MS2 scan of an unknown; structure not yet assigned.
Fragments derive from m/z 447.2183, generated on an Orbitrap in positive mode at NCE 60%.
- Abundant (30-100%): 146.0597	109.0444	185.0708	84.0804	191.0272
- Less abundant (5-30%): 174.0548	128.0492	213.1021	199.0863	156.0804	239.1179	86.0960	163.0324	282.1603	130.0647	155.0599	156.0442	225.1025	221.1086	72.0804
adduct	[M+H]+
formula	C26H27FN4O2
groups	amide; lactam; tertiary amine; benzene ring; pyridine; aryl fluoride
name	1-[(4-FLUOROPHENYL)METHYL]-3-[4-(ISOQUINOLINE-1-CARBONYL)-1,4-DIAZEPAN-1-YL]PYRROLIDIN-2-ONE
smiles	O=C(c1nccc2ccccc12)N1CCCN(C2CCN(Cc3ccc(F)cc3)C2=O)CC1
